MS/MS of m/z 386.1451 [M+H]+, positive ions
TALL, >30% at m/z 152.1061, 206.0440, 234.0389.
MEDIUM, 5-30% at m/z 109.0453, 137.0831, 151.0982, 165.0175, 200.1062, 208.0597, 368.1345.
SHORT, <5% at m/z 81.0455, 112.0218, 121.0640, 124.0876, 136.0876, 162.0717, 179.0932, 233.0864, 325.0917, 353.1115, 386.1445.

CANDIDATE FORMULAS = C19H20FN5OS (+1.5 ppm), C13H22F3N5O3S (-4.5 ppm), C21H18F3N3O (-6.2 ppm), C12H22F6N3O2P (+6.3 ppm), C19H17F2N5O2 (+7.3 ppm); 105 CHNOPSFCl formulas within 10 ppm
FORMULA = C19H20FN5OS
FRAGMENTS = 234.0389 C12H9FNOS+, 206.0440 C11H9FNS+, 109.0453 C7H6F+
SMILES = Cc1nc(Cc2ccc(F)cc2)sc1C(=O)NCc1ccnc(N(C)C)n1
INSTRUMENT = Bruker timsTOF Pro 2
COLLISION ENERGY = 40 eV
CCS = 202.7
